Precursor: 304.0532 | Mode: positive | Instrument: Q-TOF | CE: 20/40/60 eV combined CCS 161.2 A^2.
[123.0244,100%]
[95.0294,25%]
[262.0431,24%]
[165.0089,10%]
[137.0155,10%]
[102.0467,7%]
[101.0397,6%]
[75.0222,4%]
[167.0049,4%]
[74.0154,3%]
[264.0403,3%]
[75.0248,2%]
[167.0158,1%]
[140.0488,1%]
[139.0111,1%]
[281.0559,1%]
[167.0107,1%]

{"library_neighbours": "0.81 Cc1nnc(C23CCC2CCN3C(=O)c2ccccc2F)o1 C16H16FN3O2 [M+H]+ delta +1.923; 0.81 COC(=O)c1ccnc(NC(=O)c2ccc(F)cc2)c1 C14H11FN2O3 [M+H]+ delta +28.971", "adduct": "[M+H-CH3OH]+", "formula": "C17H15ClFNO3", "precursor_ion": "C16H12ClFNO2+", "smiles": "COC(=O)CC(NC(=O)c1ccccc1F)c1ccccc1Cl"}
